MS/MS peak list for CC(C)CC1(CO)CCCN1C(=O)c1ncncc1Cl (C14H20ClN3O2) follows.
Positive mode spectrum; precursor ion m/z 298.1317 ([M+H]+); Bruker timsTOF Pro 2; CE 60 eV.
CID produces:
Abundant [> 30 %]: m/z 112.991	96.081	85.980
Less abundant [5–30 %]: m/z 81.071	79.055	77.039
Low abundance [≤ 5 %]: m/z 143.062	140.985	115.007	95.087	93.069	91.053	81.058	80.050
